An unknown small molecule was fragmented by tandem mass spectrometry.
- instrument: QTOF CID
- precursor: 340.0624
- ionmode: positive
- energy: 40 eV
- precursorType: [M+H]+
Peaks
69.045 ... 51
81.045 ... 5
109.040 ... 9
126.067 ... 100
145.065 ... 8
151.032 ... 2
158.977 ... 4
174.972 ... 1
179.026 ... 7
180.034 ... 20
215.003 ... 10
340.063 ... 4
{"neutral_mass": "339.0541", "precursor_ion": "C15H16Cl2N3O2+", "fragments": "215.003 C10H9Cl2O+, 126.067 C5H8N3O+, 69.045 C3H5N2+", "formula": "C15H15Cl2N3O2", "rdbe": "9", "groups": "amide, benzene ring, imidazole, aryl chloride", "smiles": "O=C(Cn1ccnc1)NC1CCCOc2c1ccc(Cl)c2Cl"}
